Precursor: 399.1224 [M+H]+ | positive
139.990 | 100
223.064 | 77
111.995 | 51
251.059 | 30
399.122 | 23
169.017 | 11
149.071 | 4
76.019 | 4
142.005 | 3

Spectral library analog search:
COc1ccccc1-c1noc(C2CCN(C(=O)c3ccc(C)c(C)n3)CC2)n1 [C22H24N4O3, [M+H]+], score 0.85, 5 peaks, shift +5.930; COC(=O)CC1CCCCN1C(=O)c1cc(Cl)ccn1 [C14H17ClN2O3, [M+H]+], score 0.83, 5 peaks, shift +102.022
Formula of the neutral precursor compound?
C20H19ClN4O3
Candidate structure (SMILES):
COc1ccccc1-c1noc(C2CCN(C(=O)c3cncc(Cl)c3)CC2)n1
Identified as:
3-chloro-5-{4-[3-(2-methoxyphenyl)-1,2,4-oxadiazol-5-yl]piperidine-1-carbonyl}pyridine
Instrument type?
Bruker timsTOF Pro 2
Energy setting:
20/40/60 eV combined
CCS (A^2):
186.2
